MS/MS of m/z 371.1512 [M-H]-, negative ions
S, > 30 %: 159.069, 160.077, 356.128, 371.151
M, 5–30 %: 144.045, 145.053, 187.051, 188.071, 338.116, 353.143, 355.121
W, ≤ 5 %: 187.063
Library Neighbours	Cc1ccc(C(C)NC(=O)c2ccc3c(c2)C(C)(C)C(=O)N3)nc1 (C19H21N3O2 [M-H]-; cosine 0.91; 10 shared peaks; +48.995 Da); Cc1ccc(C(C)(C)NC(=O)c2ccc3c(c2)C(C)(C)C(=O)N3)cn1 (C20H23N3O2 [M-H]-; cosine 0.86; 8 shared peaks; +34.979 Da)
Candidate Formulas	C22H20N4O2 (-0.4 ppm), C12H29N4O5PS (-3.1 ppm), C12H21FN10OS (-5.3 ppm), C19H24N4O2S (-9.5 ppm); 83 CHNOPSFCl formulas within 10 ppm
Formula	C22H20N4O2
Fragments	356.128 C21H16N4O2-, 355.121 C21H15N4O2-, 353.143 C22H17N4O-, 338.116 C21H14N4O-, 188.071 C11H10NO2-, 187.051 C10H7N2O2-, 160.077 C10H10NO-, 144.045 C9H6NO-
Rdbe	15
Smiles	CC1(C)C(=O)Nc2ccc(C(=O)NCc3ncc(-c4ccccc4)cn3)cc21
Instrument	Bruker timsTOF Pro 2
Collision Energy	40 eV
Ccs	209.9
